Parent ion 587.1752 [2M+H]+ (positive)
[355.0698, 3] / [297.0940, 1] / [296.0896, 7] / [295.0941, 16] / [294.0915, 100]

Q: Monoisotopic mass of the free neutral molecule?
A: 293.0834
Q: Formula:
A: C13H15N3O3S
Q: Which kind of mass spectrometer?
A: Bruker timsTOF Pro 2
Q: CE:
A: 20 eV
Q: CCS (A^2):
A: 221.1
